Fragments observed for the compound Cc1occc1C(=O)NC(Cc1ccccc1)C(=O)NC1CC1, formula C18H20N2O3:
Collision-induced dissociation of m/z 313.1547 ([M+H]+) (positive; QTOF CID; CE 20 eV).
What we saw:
**HIGH, over 30%** 109.0292 [C6H5O2+], 228.1031 [C14H14NO2+]
**MID, 5 to 30%** 256.0971 [C15H14NO3+]
